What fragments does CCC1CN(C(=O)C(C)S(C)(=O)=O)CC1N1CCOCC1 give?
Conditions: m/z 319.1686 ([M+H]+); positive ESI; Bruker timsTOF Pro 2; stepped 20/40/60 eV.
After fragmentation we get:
68.0490 , 2 (C4H6N+)
88.0751 , 4 (C4H10NO+)
98.0967 , 33 (C6H12N+)
100.0754 , 5 (C5H10NO+)
124.0758 , 11 (C7H10NO+)
126.0912 , 4 (C7H12NO+)
127.0863 , 2 (C6H11N2O+)
128.0946 , 4 (C6H12N2O+)
138.0924 , 2 (C8H12NO+)
140.1077 , 3 (C8H14NO+)
153.1155 , 8 (C9H15NO+)
154.1228 , 5 (C9H16NO+)
168.1387 , 3 (C10H18NO+)
183.1492 , 3 (C10H19N2O+)
184.1198 , 3 (C9H16N2O2+)
232.0993 , 5 (C10H18NO3S+)
263.1075 , 3 (C10H19N2O4S+)
319.1694 , 100 (C14H27N2O4S+)
